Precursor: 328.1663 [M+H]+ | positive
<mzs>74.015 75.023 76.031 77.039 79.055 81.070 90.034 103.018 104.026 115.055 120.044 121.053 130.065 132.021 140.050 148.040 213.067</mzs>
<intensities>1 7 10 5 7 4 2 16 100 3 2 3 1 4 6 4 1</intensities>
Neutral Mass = 327.1583
Candidate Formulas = C15H22FN3O4 (-1.3 ppm), C18H21N3O3 (+2.2 ppm), C13H21F4N3O2 (+6.2 ppm), C13H27FNO5P (-6.3 ppm), C12H26ClN3O5 (+8.9 ppm); 36 CHNOPSFCl formulas within 10 ppm
Formula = C18H21N3O3
Smiles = C1CC1(CCO)CNC(=O)c1ccc(-c2nc(C3CC3)no2)cc1
Instrument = Bruker timsTOF Pro 2
Collision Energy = 60 eV
Ccs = 189.2
